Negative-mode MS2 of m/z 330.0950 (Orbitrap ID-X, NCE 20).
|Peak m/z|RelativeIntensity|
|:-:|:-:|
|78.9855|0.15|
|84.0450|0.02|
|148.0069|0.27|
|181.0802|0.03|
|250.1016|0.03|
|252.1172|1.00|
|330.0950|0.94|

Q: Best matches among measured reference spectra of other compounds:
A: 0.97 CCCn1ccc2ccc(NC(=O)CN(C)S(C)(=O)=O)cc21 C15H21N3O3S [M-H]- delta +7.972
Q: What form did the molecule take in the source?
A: [M-H]-
Q: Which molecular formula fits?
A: C13H21N3O3S2
Q: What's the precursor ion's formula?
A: C13H20N3O3S2-
Q: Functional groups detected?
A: amide; sulfonamide; thiazole
Q: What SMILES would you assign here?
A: CCC1CCc2nc(NC(=O)CN(C)S(C)(=O)=O)sc2C1
